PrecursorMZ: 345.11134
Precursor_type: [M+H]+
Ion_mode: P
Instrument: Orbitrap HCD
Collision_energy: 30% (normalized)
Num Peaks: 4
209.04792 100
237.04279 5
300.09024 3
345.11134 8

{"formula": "C17H17ClN4O2", "smiles": "O=C(CN1CCN(c2cccc(Cl)c2)C1=O)NCc1cccnc1"}
